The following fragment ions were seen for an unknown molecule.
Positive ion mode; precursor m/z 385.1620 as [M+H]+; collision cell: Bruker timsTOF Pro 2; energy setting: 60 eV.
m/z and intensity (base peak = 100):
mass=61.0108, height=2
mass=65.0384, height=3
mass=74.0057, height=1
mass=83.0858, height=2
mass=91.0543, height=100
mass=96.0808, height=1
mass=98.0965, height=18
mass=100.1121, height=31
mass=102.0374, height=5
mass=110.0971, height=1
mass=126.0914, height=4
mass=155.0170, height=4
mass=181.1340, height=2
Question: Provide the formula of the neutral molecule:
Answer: C18H28N2O3S2
Question: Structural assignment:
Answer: CSCCC(NS(=O)(=O)c1ccc(C)cc1)C(=O)N1CCC(C)CC1
